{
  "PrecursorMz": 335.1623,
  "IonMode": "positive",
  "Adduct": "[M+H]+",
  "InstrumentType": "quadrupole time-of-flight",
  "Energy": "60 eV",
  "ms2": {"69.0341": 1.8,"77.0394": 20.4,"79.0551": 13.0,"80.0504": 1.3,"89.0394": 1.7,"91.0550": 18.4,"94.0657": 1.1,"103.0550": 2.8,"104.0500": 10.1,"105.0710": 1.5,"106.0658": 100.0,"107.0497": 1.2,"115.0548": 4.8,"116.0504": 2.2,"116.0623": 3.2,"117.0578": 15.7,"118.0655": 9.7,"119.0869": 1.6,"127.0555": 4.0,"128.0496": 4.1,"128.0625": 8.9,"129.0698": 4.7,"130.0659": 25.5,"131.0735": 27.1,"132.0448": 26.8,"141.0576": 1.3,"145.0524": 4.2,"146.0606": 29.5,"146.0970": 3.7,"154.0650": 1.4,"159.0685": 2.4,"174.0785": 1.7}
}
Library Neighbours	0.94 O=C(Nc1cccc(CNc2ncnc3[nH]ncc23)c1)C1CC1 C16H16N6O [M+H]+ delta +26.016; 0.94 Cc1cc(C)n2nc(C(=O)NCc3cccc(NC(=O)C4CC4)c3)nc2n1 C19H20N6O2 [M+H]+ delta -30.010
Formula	C18H18N6O
Fragments	146.0606 C9H8NO+, 132.0448 C8H6NO+, 131.0735 C9H9N+, 130.0659 C9H8N+, 106.0658 C7H8N+
Name	N-[3-({[6-(1H-pyrazol-1-yl)pyrazin-2-yl]amino}methyl)phenyl]cyclopropanecarboxamide
Smiles	O=C(Nc1cccc(CNc2cncc(-n3cccn3)n2)c1)C1CC1
